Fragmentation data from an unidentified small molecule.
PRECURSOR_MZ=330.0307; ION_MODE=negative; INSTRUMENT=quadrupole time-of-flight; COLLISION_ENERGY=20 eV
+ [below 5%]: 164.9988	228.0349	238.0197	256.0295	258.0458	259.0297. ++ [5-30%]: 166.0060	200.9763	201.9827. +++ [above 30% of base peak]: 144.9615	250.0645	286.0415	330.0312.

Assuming [M-H]-, subtracting the adduct gives 330.0307 + 1.0073 = 331.0380 Da for the neutral.
Of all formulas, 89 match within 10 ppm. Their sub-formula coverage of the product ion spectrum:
C14H15Cl2NO4 +0.5 ppm, 97%
C13H15ClNO5P +1.0 ppm, 100%
C7H15Cl2N7O2S -1.6 ppm, 82%
C11H17ClF2NO2PS +1.7 ppm, 99%
C8H16Cl2N5O3P +3.6 ppm, 87%
Result: C14H15Cl2NO4 (+0.5 ppm, RDBE 7). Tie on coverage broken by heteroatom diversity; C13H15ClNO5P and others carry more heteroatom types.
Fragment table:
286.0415 C13H14Cl2NO2-, loss of carbon dioxide (CO2)
250.0645 C13H13ClNO2-, loss of CHClO2
201.9827 C8H6Cl2NO-, loss of C6H8O3
166.0060 C8H5ClNO-, loss of C6H9ClO3
144.9615 C6H3Cl2-, loss of C8H11NO4
Annotation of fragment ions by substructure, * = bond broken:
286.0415 *CN(C(=O)c1cc(Cl)cc(Cl)c1)C1CCOCC1
201.9827 *CN(*)C(=O)c1cc(Cl)cc(Cl)c1
144.9615 *c1cc(Cl)cc(Cl)c1
Structure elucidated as O=C(O)CN(C(=O)c1cc(Cl)cc(Cl)c1)C1CCOCC1; its formula is C14H15Cl2NO4.
